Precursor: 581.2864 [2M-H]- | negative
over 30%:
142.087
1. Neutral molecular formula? C16H21NO4
2. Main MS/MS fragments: 142.087 C7H12NO2-
3. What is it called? 2-(4-{[(4-methyloxan-4-yl)formamido]methyl}phenyl)acetic acid
4. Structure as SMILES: CC1(C(=O)NCc2ccc(CC(=O)O)cc2)CCOCC1
5. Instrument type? Bruker timsTOF Pro 2
6. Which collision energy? 40 eV
7. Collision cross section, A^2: 241.2
